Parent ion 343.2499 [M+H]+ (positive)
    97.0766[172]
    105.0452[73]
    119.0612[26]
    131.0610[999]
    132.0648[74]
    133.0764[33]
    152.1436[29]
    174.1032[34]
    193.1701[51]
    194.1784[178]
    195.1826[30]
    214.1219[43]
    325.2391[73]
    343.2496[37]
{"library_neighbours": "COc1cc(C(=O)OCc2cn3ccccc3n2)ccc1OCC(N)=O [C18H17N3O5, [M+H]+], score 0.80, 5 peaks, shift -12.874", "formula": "C20H30N4O", "groups": "alcohol; tertiary amine; pyridine; piperazine; imidazole", "smiles": "CC1CCC(O)(CN2CCN(Cc3cn4ccccc4n3)CC2)CC1", "instrument": "Bruker timsTOF Pro 2", "collision_energy": "40 eV", "ccs": "191.2"}
